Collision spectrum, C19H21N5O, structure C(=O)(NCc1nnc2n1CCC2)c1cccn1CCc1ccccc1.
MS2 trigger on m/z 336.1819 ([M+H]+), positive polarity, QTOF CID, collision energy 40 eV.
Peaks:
- 30-100%: 198.0914 180.0811 170.0967 131.0494 105.0702
- 5-30%: 196.0756 168.0810 165.0773 153.0708 122.0715 110.0718 103.0549 80.0501
- 0-5%: 183.0679 155.0733 128.0496 120.0447 79.0550 77.0391
